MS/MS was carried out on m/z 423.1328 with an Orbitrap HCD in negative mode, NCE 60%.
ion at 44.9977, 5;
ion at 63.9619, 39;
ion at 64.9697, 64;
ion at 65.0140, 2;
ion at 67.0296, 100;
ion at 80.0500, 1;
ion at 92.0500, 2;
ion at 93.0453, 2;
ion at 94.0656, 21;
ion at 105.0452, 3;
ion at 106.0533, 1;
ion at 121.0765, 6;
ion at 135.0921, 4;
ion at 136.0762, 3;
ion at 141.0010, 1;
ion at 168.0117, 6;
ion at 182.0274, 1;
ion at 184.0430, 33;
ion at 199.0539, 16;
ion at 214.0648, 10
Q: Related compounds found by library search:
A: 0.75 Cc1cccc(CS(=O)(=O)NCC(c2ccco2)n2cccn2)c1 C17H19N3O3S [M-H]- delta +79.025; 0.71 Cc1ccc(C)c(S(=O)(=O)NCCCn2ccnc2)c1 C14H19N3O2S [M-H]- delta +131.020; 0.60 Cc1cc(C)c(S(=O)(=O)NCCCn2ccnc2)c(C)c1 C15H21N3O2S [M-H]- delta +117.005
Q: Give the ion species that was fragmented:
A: [M+HCOO]-
Q: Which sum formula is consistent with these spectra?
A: C17H22N4O4S
Q: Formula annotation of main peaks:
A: 199.0539 C8H11N2O2S-; 184.0430 C8H10NO2S-; 67.0296 C3H3N2-; 64.9697 HO2S-; 63.9619 O2S-
Q: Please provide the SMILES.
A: CN(C)c1cccc(S(=O)(=O)N2CCCC(n3cc(C(=O)O)cn3)C2)c1
